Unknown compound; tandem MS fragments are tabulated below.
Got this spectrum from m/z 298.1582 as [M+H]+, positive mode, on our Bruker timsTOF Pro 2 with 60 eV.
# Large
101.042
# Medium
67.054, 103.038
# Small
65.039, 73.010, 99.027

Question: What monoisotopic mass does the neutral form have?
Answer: 297.1511
Question: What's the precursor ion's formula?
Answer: C14H24N3O2S+
Question: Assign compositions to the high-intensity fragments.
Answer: 101.042 C5H9S+, 99.027 C5H7S+, 67.054 C5H7+, 65.039 C5H5+
Question: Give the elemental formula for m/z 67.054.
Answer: C5H7+
Question: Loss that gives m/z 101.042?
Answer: C9H15N3O2
Question: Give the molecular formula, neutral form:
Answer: C14H23N3O2S
Question: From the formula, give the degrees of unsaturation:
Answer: 5
Question: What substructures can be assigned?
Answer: secondary amine, thioether
Question: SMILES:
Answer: Cc1noc(C(NC2CCCSC2)C2CCOCC2)n1
